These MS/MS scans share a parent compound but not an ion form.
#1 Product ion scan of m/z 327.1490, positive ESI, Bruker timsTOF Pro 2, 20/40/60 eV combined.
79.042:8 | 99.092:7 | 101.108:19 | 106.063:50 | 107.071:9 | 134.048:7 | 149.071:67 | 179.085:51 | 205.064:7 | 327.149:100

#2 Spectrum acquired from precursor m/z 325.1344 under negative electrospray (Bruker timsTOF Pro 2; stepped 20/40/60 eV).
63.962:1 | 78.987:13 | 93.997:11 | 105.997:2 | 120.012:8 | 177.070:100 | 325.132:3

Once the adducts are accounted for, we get 326.1417 from 327.1490 as [M+H]+, 326.1417 from 325.1344 as [M-H]-.
Elemental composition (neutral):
C14H22N4O3S
Peak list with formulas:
from the [M+H]+ precursor, 149.071 C8H9N2O+, 134.048 C7H6N2O+, 106.063 C7H8N+, 101.108 C5H13N2+, 79.042 C5H5N+
Compound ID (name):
4-methanesulfonyl-N-[1-(pyridin-3-yl)ethyl]-1,4-diazepane-1-carboxamide
Identify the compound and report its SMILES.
C(=O)(NC(C)c1cccnc1)N1CCCN(S(C)(=O)=O)CC1
